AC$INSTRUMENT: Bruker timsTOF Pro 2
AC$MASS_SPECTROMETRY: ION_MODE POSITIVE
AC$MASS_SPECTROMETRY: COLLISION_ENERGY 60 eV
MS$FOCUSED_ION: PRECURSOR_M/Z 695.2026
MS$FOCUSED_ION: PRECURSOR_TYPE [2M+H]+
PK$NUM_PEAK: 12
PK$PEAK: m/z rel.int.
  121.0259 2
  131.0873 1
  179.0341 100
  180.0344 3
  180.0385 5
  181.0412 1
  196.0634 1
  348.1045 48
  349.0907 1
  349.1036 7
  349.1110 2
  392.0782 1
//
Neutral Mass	347.0981
Formula	C15H16F3NO5
Precursor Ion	C30H33F6N2O10+
Fragments	179.0341 C9H7O4+
Smiles	CC1CN(C(=O)c2ccc(OCC(=O)O)cc2)CC(C(F)(F)F)O1
